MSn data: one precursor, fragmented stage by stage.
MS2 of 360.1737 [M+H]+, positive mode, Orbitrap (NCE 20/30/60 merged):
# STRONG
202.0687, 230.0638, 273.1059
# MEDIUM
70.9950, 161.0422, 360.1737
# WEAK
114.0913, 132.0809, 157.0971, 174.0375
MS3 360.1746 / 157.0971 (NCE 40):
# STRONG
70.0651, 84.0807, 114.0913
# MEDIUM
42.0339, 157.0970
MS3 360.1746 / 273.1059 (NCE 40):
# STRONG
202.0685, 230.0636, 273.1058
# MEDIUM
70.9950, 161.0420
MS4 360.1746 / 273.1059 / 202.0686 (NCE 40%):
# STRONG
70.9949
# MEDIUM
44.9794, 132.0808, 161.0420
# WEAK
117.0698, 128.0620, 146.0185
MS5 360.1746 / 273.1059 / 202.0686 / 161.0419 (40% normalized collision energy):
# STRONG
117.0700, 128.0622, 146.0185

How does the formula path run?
C19H26N3O2S+, minus C12H13NS gives C7H13N2O2+
C19H26N3O2S+, minus C4H9NO gives C15H17N2OS+, minus C3H5NO gives C12H12NS+, minus C2H3N gives C10H9S+
1. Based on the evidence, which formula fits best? C19H25N3O2S
2. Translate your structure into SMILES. CCc1ccc(-c2nc(C)c(C(=O)NCCN3CCOCC3)s2)cc1
